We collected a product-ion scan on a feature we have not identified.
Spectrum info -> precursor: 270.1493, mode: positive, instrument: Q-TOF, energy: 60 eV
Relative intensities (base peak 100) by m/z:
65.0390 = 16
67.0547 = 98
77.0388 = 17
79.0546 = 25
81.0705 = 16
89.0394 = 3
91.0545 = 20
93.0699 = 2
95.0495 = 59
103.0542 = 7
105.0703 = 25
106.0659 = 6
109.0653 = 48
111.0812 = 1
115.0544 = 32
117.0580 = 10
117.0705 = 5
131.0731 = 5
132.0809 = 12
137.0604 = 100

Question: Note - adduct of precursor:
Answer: [M+H]+
Question: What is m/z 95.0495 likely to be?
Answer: C6H7O+
Question: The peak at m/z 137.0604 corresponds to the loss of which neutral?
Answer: C9H11N
Question: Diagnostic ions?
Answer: 91.0545 = benzyl/tropylium, 77.0388 = phenyl
Question: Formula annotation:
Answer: C17H19NO2
Question: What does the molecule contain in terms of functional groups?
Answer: amide, benzene ring, furan
Question: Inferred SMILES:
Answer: Cc1oc(C)c(C(=O)Nc2ccc3c(c2)CCC3)c1C
Question: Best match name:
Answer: N-(2,3-dihydro-1H-inden-5-yl)-2,4,5-trimethylfuran-3-carboxamide
